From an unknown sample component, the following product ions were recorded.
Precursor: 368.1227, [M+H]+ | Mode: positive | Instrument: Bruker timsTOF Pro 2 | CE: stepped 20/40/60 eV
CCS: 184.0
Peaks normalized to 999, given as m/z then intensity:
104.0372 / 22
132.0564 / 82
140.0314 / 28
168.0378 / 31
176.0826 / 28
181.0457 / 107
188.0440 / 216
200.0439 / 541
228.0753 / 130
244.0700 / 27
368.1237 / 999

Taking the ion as [M+H]+, the neutral mass is 368.1227 - 1.0073 = 367.1154 Da.
Accurate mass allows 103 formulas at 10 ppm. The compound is C17H16F3N3O3 (+2.9 ppm, 10 rings plus double bonds).
Key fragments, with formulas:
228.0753 C10H9F3N3+, loss of C7H8O3
200.0439 C8H5F3N3+, loss of C9H12O3
188.0440 C7H5F3N3+, loss of C10H12O3
Structural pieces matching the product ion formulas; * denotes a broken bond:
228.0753 *CC(*)Cn1nc(C(F)(F)F)c2cnccc21
200.0439 *Cn1nc(C(F)(F)F)c2cnccc21
188.0440 *n1nc(C(F)(F)F)c2cnccc21
With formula C17H16F3N3O3, the structure that explains the spectrum is COc1ccc(OCC(O)Cn2nc(C(F)(F)F)c3cnccc32)cc1.
